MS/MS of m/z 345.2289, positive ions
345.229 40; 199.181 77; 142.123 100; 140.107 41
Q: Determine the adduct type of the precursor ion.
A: [M+H]+
Q: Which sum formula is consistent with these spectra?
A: C19H28N4O2
Q: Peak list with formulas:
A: 199.181 C11H23N2O+, 142.123 C8H16NO+, 140.107 C8H14NO+
Q: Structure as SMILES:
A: CC(c1nnc(-c2ccccc2)o1)N(C)CC1CCN(CCO)CC1
Q: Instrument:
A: Bruker timsTOF Pro 2
Q: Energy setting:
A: 20 eV
Q: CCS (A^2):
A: 182.9
